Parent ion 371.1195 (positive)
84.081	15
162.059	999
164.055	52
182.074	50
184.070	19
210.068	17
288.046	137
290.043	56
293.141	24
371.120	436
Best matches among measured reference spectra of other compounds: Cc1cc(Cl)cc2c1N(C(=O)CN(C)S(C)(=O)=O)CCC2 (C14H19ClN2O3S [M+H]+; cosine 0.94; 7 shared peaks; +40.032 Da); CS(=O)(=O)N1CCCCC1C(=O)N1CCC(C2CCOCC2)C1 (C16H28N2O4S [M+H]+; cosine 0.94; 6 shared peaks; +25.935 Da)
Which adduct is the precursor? [M+H]+
Which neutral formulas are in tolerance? C11H22ClF3N2O6 (+1.0 ppm), C17H23ClN2O3S (+1.2 ppm), C17H21Cl2FN4 (-1.4 ppm), C13H23ClN2O8 (-5.6 ppm); 128 CHNOPSFCl formulas within 10 ppm
What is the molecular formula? C17H23ClN2O3S
Calculated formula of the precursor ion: C17H24ClN2O3S+
Can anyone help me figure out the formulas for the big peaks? 182.074 C10H13ClN+; 162.059 C6H12NO2S+
Q: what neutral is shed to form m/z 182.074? C7H11NO3S
Annotation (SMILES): CS(=O)(=O)N1CCCCC1C(=O)N1CCC(c2ccc(Cl)cc2)C1
Which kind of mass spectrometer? Bruker timsTOF Pro 2
Which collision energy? 20 eV
CCS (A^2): 186.7
